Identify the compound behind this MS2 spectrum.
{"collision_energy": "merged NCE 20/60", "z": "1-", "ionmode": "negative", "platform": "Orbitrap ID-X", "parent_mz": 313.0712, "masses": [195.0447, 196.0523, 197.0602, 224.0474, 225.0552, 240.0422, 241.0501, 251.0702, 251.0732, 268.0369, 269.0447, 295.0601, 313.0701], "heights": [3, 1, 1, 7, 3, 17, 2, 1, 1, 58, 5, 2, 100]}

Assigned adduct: [M-H]-. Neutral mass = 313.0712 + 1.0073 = 314.0785 Da.
5 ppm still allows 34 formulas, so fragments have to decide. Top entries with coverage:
C11H15N4O5P +1.5 ppm, 99%
C17H14O6 -1.8 ppm, 99%
C8H16FN4O6P -2.1 ppm, 98%
C9H17F2N4O2PS +2.2 ppm, 99%
Fragment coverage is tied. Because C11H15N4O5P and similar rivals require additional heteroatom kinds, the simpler C17H14O6 is chosen (-1.8 ppm; RDBE 11).
Breaking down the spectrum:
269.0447 C15H9O5-, loss of C2H4O
268.0369 C15H8O5-, loss of C2H5O
240.0422 C14H8O4-, loss of C3H5O2
224.0474 C14H8O3-, loss of C3H5O3
Candidate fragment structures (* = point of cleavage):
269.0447 *Cc1cc(O)c2c(c1)C(=O)c1cc(O)cc(O)c1C2=O
268.0369 *Cc1cc(O)c2c(c1)C(=O)c1cc(O)cc(O)c1C2=O
Compound: 1,3,8-trihydroxy-6-[(2S)-2-hydroxypropyl]anthracene-9,10-dione. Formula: C17H14O6. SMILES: c1c(CC(C)O)cc2c(c1O)C(=O)c1c(O)cc(O)cc1C2=O.
Biosynthetic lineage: Polyketides > Polycyclic aromatic polyketides
